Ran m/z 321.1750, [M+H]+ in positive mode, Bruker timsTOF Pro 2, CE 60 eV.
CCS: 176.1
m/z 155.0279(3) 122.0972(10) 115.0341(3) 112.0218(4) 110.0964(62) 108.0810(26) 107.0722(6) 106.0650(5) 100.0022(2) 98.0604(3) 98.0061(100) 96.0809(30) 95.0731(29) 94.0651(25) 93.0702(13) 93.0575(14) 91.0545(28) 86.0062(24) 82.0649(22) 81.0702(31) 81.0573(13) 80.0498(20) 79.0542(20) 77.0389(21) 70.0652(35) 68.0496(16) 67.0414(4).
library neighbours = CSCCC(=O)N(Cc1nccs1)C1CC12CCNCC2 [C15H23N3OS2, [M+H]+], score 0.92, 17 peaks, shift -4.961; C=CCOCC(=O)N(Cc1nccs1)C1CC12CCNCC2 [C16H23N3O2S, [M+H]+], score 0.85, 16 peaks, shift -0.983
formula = C16H24N4OS
smiles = O=C(CNC1CC1)N(Cc1nccs1)C1CC12CCNCC2
